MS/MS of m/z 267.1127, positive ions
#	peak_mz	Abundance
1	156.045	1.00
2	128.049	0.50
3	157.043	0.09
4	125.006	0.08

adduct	[M+H-H2O]+
formula	C16H16N2O3
precursor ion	C16H15N2O2+
fragments	156.045 C10H6NO+, 128.049 C9H6N+
smiles	O=C(NC1(C(=O)O)CCCC1)c1cccc2cccnc12
instrument	Bruker timsTOF Pro 2
collision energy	40 eV
ccs	157.8
